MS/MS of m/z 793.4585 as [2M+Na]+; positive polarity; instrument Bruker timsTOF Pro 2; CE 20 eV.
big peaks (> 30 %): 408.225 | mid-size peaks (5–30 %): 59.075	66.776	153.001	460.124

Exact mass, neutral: 385.2365
What's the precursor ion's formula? C44H62N6NaO6+
Formula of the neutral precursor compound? C22H31N3O3
Note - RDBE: 9
Functional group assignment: amide; methoxy; tertiary amine; benzene ring; indole; piperidine; morpholine
Assigned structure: COCCn1cc(C(=O)N2CCC(CN3CCOCC3)CC2)c2ccccc21
What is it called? 1-(2-methoxyethyl)-3-{4-[(morpholin-4-yl)methyl]piperidine-1-carbonyl}-1H-indole
